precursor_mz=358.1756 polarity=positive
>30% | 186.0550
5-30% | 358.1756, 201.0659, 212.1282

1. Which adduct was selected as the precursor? [M+H]+
2. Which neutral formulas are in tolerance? C11H27N5O6S (+0.3 ppm), C13H24N7O3P (+1.4 ppm), C19H23N3O4 (-1.5 ppm), C13H32N3O2PS2 (+2.7 ppm), C16H24FN3O5 (-4.7 ppm); 26 CHNOPSFCl formulas within 5 ppm
3. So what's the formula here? C19H23N3O4
4. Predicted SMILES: CCOC(=O)N1CCC(NC(=O)c2c(OC)cnc3ccccc23)CC1
5. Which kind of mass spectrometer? Orbitrap ID-X
6. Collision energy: NCE 20%
